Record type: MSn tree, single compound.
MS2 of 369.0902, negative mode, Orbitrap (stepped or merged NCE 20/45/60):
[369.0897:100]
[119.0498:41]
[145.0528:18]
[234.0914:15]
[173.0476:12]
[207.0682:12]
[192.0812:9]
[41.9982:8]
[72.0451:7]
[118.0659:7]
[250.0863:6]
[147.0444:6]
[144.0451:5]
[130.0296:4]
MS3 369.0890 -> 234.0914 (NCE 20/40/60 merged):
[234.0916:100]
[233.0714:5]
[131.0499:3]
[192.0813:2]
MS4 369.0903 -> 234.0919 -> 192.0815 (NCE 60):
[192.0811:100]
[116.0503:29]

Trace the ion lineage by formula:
C19H17N2O4S- -(C3H5NO3S)-> C16H12NO- -(C2H2O)-> C14H10N-
Precursor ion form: [M-H]-. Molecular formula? C19H18N2O4S. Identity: Parecoxib. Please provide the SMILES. CCC(=O)NS(=O)(=O)c1ccc(-c2c(-c3ccccc3)noc2C)cc1.
